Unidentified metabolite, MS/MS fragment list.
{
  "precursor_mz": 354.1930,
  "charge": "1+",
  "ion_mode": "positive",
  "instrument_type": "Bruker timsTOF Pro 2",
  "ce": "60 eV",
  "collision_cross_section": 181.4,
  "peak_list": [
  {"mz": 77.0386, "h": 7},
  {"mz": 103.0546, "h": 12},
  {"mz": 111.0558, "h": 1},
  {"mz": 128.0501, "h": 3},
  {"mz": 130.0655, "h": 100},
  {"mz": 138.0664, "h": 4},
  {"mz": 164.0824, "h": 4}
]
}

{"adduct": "[M+H]+", "neutral_mass": "353.1852", "precursor_ion": "C19H24N5O2+", "fragments": "164.0824 C8H10N3O+; 138.0664 C6H8N3O+; 130.0655 C9H8N+; 128.0501 C9H6N+; 77.0386 C6H5+", "diagnostic_ions": "77.0386 = phenyl", "formula": "C19H23N5O2", "rdbe": "11", "groups": "tertiary amine, aniline nitrogen, benzene ring, indole, morpholine", "smiles": "Cn1ccnc(NCC2CN(Cc3cccc4cc[nH]c34)CCO2)c1=O", "name": "3-[({4-[(1H-indol-7-yl)methyl]morpholin-2-yl}methyl)amino]-1-methyl-1,2-dihydropyrazin-2-one"}
